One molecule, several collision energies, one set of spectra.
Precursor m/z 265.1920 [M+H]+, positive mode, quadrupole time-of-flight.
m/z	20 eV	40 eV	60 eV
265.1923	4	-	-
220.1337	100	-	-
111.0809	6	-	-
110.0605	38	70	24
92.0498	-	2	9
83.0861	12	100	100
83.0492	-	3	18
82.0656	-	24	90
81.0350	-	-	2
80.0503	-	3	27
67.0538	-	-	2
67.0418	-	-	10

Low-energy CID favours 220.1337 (C13H18NO2+), whereas high-energy CID favours 83.0861 (C6H11+).
1. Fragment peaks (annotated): 220.1337 C13H18NO2+, 110.0605 C6H8NO+, 83.0861 C6H11+, 83.0492 C5H7O+, 82.0656 C5H8N+, 80.0503 C5H6N+, 67.0418 C4H5N+
2. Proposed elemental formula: C15H24N2O2
3. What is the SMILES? CN(C)C(CNC(=O)C1CCCCC1)c1ccco1
4. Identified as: N-[2-(dimethylamino)-2-(furan-2-yl)ethyl]cyclohexanecarboxamide
